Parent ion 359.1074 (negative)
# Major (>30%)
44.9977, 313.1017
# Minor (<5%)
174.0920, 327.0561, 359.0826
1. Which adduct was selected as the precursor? [M+HCOO]-
2. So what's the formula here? C17H18N2O2S
3. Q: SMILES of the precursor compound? O=C(Cc1ccc(NC(=O)C2CC2)cc1)NCc1cccs1
4. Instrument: Orbitrap ID-X
5. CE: NCE 20%
